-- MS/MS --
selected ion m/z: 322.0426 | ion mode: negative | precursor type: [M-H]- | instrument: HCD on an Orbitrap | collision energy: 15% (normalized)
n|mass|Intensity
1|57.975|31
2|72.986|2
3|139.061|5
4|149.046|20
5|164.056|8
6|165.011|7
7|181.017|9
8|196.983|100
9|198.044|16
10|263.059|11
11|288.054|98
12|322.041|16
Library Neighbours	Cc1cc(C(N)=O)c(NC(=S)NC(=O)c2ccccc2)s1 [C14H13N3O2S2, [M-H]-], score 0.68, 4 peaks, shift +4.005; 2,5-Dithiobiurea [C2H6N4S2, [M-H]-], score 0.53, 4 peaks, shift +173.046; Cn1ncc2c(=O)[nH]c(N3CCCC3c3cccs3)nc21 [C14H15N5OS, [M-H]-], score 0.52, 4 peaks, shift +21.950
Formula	C12H13N5O2S2
Smiles	Cn1nccc1C(=O)NC(=S)NNC(=O)Cc1cccs1
